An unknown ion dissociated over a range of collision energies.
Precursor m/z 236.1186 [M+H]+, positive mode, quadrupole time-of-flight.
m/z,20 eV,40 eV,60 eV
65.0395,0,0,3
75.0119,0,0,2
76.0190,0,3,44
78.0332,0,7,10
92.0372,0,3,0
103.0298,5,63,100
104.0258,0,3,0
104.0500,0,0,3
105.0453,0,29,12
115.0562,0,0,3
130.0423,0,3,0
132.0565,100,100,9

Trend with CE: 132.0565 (C7H6N3+) dominant early, 103.0298 (C6H3N2+) dominant late.
{"fragments": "132.0565 C7H6N3+; 105.0453 C6H5N2+; 103.0298 C6H3N2+; 78.0332 C5H4N+; 76.0190 C5H2N+", "formula": "C15H13N3", "smiles": "N#Cc1ccc(N2CCC2c2ccccc2)nc1"}
